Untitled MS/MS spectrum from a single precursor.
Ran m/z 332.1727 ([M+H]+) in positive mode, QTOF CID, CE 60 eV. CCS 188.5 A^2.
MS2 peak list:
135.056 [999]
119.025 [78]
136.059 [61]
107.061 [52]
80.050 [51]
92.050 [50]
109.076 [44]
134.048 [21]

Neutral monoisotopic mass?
331.1644
Molecular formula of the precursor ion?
C16H22N5O3+
Propose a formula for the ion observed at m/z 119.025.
C6H3N2O+
Suggest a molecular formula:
C16H21N5O3
What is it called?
1-[(3-methyl-1,2,4-oxadiazol-5-yl)(oxan-4-yl)methyl]-3-(6-methylpyridin-3-yl)urea
Elucidated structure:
Cc1ccc(NC(=O)NC(c2nc(C)no2)C2CCOCC2)cn1
